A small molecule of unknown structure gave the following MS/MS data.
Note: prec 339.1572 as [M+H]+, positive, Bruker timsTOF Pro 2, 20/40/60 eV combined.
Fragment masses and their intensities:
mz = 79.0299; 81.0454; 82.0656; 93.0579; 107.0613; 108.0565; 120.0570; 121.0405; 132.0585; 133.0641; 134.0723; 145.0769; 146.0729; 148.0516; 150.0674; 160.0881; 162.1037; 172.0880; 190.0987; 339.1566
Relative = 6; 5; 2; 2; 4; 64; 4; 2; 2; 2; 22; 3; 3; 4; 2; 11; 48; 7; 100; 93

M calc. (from [M+H]+): 339.1572 - 1.0073 = 338.1499 Da
55 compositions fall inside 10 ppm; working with C17H18N6O2 (+2.4 ppm; RDBE 12).
Annotated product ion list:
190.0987 C10H12N3O+, loss of C7H7N3O
172.0880 C10H10N3+, loss of C7H9N3O2
162.1037 C9H12N3+, loss of C8H7N3O2
160.0881 C9H10N3+, loss of C8H9N3O2
148.0516 C7H6N3O+, loss of C10H13N3O
134.0723 C7H8N3+, loss of C10H11N3O2
108.0565 C5H6N3+, loss of C12H13N3O2
81.0454 C4H5N2+, loss of C13H14N4O2
79.0299 C4H3N2+, loss of C13H16N4O2
Give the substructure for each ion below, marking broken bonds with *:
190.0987 *C(=O)C1CCN(c2cnccn2)CC1
162.1037 *C1CCN(c2cnccn2)CC1
160.0881 *C1CCN(c2cnccn2)CC1
148.0516 *Nc1cnc2onc(C)c2c1
Identified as Cc1noc2ncc(NC(=O)C3CCN(c4cnccn4)CC3)cc12 (molecular formula C17H18N6O2).
